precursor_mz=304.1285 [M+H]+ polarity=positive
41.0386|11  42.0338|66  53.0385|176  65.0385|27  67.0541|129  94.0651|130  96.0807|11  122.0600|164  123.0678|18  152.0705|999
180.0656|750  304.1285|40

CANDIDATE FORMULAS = C10H18ClN7O2 (+0.6 ppm), C16H18FN3S (+2.2 ppm), C15H17N3O4 (-2.3 ppm), C15H20ClF2NO (+3.5 ppm), C9H22ClN3O6 (+5.0 ppm); 15 CHNOPSFCl formulas within 5 ppm
FORMULA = C15H17N3O4
PRECURSOR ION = C15H18N3O4+
FRAGMENTS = 180.0656 C9H10NO3+, 152.0705 C8H10NO2+, 122.0600 C7H8NO+, 94.0651 C6H8N+, 42.0338 C2H4N+
NAME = 2-(5-methoxy-2-methyl-4-oxopyridin-1(4H)-yl)-N-(6-methoxypyridin-3-yl)acetamide
SMILES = O=c1cc(C)n(CC(=O)Nc2ccc(OC)nc2)cc1OC
INSTRUMENT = Orbitrap ID-X, MSn scans merged into one pseudo-MS2
COLLISION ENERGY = NCE 15/20/40/60 merged
